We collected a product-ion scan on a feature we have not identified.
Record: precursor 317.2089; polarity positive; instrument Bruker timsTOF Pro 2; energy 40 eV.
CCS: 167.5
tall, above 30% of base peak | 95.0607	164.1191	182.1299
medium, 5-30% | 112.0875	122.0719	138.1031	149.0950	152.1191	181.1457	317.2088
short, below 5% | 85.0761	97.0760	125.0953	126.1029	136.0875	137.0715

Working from [M+H]+: M = 317.2089 - 1.0073 = 316.2016 Da.
Even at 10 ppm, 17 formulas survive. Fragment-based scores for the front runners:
C16H24N6O +1.5 ppm, 100%
C13H25FN6O2 -2.1 ppm, 100%
C14H29N4O2P -3.8 ppm, 100%
Equal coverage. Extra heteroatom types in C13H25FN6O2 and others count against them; C16H24N6O stands (+1.5 ppm, RDBE 8).
Fragment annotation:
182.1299 C9H16N3O+, loss of C7H9N3
181.1457 C9H17N4+, loss of C7H8N2O
164.1191 C9H14N3+, loss of C7H11N3O
138.1031 C7H12N3+, loss of C9H13N3O
95.0607 C5H7N2+, loss of C11H18N4O
Structural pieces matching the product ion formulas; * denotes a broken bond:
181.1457 *NC1CCc2nnc(C(C)C)n2C1
164.1191 *C1CCc2nnc(C(C)C)n2C1
95.0607 *Cc1cnn(C)c1
Our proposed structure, CC(C)c1nnc2n1CC(NC(=O)CCc1cnn(C)c1)CC2, matches the formula C16H24N6O.
FYI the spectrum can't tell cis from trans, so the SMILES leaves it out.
